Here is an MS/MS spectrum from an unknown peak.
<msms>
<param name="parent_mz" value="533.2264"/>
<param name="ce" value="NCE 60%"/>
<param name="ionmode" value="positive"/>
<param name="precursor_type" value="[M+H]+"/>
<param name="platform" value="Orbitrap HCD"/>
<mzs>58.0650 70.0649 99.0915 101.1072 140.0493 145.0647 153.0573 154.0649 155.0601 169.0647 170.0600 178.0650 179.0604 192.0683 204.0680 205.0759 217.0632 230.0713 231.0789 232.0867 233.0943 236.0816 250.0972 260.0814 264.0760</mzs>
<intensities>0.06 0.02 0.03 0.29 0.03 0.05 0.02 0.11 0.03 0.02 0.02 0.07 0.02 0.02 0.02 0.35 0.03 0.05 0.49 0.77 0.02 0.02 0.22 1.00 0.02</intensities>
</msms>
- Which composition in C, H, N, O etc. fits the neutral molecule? C29H27F3N6O
- Best-matching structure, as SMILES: Cc1ccc(C(=O)Nc2ccc(CN3CCN(C)CC3)c(C(F)(F)F)c2)cc1C#Cc1cnc2cccnn12
- Structure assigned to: Ponatinib
